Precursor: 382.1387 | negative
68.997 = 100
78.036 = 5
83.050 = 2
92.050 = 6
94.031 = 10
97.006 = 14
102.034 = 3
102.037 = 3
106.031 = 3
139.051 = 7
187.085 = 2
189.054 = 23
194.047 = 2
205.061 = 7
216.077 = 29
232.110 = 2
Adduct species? [M-H]-. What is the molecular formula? C18H20F3N3O3. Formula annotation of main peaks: 205.061 C8H8F3N2O-, 92.050 C6H6N-, 68.997 CF3-. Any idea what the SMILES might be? C(F)(F)(F)C(=O)NC(C(=O)N(Cc1cccnc1)Cc1ccco1)C(C)C. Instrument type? Bruker timsTOF Pro 2. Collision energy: 60 eV. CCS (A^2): 182.4.
